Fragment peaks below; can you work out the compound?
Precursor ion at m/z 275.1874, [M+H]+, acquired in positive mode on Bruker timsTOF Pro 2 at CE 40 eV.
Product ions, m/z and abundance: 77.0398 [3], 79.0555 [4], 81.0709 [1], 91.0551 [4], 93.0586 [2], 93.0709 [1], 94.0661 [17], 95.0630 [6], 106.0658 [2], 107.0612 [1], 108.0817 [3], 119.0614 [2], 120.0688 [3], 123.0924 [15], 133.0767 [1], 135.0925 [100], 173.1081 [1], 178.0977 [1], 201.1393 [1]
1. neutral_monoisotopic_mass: 274.1794
2. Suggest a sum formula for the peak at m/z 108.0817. C7H10N+
3. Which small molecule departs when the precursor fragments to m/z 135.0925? C7H12N2O
4. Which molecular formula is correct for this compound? C15H22N4O
5. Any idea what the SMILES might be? Cn1nc(C2CC2)cc1CNC(=O)C1CC(N)C2CC12
6. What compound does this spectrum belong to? rac-(1R,2R,4S,5S)-4-amino-N-[(3-cyclopropyl-1-methyl-1H-pyrazol-5-yl)methyl]bicyclo[3.1.0]hexane-2-carboxamide
